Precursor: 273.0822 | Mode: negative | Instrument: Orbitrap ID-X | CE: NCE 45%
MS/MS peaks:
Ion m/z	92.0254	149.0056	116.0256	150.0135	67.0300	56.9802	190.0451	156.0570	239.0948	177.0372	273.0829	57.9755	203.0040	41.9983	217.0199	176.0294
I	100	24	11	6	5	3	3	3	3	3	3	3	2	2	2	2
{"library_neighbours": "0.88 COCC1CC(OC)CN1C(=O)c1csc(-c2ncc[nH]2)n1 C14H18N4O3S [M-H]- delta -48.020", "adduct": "[M-H]-", "neutral_mass": "274.0888", "candidate_formulas": "C8H17F2N2O4P (+0.3 ppm), C10H15FN4O2S (-1.8 ppm), C13H14N4OS (+2.4 ppm), C9H19FO6S (+3.1 ppm); 18 CHNOPSFCl formulas within 5 ppm", "formula": "C13H14N4OS", "fragments": "150.0135 C6H4N3S-; 67.0300 C3H3N2-", "rdbe": "9", "smiles": "C=CCN(C(=O)c1csc(-c2cnc[nH]2)n1)C1CC1"}
